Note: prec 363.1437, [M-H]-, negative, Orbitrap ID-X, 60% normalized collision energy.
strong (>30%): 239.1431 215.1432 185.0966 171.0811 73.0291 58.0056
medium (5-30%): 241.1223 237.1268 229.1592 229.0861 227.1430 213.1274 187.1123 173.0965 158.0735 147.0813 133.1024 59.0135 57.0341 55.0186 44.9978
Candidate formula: C19H24O7. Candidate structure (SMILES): C12C(C(=O)O)C34CC(=C)C(CCC3C13OC(=O)C2(C)C(O)C(O)C3O)C4. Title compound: Gibberellin A79.
